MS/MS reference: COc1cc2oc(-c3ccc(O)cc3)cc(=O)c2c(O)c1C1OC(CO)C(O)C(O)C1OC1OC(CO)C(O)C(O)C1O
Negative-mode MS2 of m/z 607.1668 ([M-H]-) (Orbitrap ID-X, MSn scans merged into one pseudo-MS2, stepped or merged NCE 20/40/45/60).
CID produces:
- abundant (> 30 %): 292.037 [C17H8O5-], 307.060 [C18H11O5-], 427.101 [C22H19O9-], 607.165 [C28H31O15-]
- less abundant (5–30 %): 59.013 [C2H3O2-], 117.034, 131.014, 175.003, 235.039 [C15H7O3-], 236.047 [C15H8O3-], 281.044 [C16H9O5-], 293.044 [C17H9O5-], 309.039 [C17H9O6-], 324.062 [C18H12O6-], 325.070 [C18H13O6-], 445.112 [C22H21O10-]
